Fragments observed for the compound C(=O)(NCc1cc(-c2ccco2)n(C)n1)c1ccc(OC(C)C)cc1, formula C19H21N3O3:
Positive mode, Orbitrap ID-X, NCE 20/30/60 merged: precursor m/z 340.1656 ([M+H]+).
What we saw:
340.1642  121 C19H22N3O3+
163.0753  581 C10H11O2+
161.0709  381 C9H9N2O+
121.0281  999 C7H5O2+
111.0438  35
65.0383  24 C5H5+
